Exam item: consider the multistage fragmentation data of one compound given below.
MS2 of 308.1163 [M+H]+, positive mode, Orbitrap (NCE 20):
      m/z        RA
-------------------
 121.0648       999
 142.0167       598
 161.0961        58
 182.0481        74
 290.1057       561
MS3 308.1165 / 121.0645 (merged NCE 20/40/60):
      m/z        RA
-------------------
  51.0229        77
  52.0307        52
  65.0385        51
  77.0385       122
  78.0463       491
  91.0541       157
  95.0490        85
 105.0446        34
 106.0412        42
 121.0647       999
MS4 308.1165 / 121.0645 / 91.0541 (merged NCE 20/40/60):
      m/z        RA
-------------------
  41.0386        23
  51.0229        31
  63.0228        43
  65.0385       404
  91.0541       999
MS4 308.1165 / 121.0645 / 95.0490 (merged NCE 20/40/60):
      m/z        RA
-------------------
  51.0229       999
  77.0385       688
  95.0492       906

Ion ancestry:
C15H19ClN3O2+, minus C7H10ClN3O gives C8H9O+, minus CH2O gives C7H7+
C15H19ClN3O2+, minus C7H10ClN3O gives C8H9O+, minus C2H2 gives C6H7O+
FORMULA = C15H18ClN3O2
SMILES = COc1ccc(CC(C)(O)CNc2ncc(Cl)cn2)cc1
